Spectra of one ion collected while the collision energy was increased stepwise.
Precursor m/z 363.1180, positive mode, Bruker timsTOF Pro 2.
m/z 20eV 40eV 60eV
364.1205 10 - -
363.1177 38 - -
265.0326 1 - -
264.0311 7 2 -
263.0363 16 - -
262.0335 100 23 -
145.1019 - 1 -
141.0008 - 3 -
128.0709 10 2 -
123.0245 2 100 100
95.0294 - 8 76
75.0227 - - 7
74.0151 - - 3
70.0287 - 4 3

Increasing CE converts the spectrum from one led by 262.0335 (C13H9FNO2S+) to one led by 123.0245 (C7H4FO+).
adduct: [M+H]+
fragments: 262.0335 C13H9FNO2S+; 123.0245 C7H4FO+; 95.0294 C6H4F+
formula: C18H19FN2O3S
smiles: Cc1cc(NC(=O)c2cccc(F)c2)sc1C(=O)N1CCOC(C)C1
